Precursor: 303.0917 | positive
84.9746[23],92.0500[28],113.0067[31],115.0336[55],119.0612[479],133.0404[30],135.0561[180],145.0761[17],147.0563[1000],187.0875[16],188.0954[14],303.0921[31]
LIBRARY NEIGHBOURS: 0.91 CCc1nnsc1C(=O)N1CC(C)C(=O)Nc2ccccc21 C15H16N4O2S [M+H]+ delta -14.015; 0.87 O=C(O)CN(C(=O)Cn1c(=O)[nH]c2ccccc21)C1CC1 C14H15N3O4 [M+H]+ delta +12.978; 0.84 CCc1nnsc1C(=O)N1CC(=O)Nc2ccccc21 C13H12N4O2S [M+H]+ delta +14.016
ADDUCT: [M+H]+
NEUTRAL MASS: 302.0837
FORMULA: C14H14N4O2S
SMILES: CCc1nnsc1C(=O)N1CCC(=O)Nc2ccccc21
INSTRUMENT: Bruker timsTOF Pro 2
COLLISION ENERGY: 40 eV
CCS: 166.7
